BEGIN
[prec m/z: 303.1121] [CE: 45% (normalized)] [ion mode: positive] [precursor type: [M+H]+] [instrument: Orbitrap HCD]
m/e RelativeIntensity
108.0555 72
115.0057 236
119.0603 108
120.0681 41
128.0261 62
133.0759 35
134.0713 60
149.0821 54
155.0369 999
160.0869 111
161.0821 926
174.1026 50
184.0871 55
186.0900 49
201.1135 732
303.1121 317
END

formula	C14H15ClN6
smiles	Cc1cc(N2CC(Cn3cc(Cl)cn3)C2)n2nccc2n1
